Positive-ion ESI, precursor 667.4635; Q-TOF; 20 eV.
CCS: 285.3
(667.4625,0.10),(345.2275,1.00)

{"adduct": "[2M+Na]+", "formula": "C17H30N4O2"}
